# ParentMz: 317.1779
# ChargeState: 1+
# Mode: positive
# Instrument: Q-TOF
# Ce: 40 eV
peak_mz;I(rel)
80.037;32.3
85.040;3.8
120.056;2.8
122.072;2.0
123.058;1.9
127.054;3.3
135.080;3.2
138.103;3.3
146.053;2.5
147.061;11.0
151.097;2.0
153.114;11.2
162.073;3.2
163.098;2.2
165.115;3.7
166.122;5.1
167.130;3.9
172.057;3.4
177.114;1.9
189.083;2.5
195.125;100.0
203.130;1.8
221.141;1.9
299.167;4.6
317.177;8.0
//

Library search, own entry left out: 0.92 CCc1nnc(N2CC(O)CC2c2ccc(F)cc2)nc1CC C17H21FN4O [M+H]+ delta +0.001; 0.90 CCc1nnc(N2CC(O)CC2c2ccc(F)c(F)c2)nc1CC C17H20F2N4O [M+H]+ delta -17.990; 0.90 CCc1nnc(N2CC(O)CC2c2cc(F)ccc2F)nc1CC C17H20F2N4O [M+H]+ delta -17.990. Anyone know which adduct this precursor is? [M+H]+. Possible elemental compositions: C14H22F2N4O2 (-1.5 ppm), C17H21FN4O (+2.2 ppm), C15H26FN2O2P (-3.1 ppm), C11H23F3N4O3 (-5.1 ppm), C12H24N6O2S (+7.8 ppm); 24 CHNOPSFCl formulas within 10 ppm. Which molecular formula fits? C17H21FN4O. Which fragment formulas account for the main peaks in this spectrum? 299.167 C17H20FN4+, 195.125 C9H15N4O+, 147.061 C10H8F+. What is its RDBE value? 9. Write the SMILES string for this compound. CCc1nnc(N2CC(O)CC2c2cccc(F)c2)nc1CC.
